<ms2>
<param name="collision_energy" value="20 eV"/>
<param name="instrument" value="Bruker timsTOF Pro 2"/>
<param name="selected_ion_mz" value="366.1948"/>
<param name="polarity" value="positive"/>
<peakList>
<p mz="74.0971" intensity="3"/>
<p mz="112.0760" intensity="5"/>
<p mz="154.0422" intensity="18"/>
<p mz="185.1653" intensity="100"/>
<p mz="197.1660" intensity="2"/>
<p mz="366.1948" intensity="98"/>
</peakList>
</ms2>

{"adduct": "[M+H]+", "candidate_formulas": "C19H28ClN3O2 (+1.4 ppm), C16H32ClN3O2S (-7.8 ppm), C12H27N7O4S (+8.2 ppm); 43 CHNOPSFCl formulas within 10 ppm", "formula": "C19H28ClN3O2", "fragments": "185.1653 C10H21N2O+, 154.0422 C8H9ClN+, 112.0760 C6H10NO+", "smiles": "Cc1cc(Cl)ccc1NCC(=O)N1CCC(C(=O)N(C)C(C)C)CC1", "name": "1-{2-[(4-chloro-2-methylphenyl)amino]acetyl}-N-methyl-N-(propan-2-yl)piperidine-4-carboxamide"}
